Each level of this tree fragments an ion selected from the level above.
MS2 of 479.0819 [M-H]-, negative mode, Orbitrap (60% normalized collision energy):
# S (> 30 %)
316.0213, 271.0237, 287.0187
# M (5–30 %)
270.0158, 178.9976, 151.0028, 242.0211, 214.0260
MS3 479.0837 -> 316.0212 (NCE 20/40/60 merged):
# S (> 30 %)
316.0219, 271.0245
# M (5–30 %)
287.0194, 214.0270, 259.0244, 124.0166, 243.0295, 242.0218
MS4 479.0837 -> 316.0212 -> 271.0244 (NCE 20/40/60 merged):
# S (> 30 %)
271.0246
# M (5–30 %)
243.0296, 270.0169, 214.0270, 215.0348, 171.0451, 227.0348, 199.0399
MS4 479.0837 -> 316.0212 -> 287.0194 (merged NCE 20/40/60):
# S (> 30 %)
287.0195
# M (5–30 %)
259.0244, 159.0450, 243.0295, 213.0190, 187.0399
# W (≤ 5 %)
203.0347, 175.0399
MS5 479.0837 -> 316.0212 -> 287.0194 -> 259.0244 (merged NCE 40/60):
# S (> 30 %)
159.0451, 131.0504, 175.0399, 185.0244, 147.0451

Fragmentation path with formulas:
C21H19O13- -(C6H11O5)-> C15H8O8- -(CHO2)-> C14H7O6-
C21H19O13- -(C6H11O5)-> C15H8O8- -(CHO)-> C14H7O7- -(CO)-> C13H7O6-
- State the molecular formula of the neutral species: C21H20O13
- Compound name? myricetin-3-O-hexoside
- Resolved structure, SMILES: O=c1c(OC2OC(CO)C(O)C(O)C2O)c(-c2cc(O)c(O)c(O)c2)oc2cc(O)cc(O)c12
- It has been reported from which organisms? Betula pubescens, Betula pendula, Vitis vinifera, Trifolium repens, among others
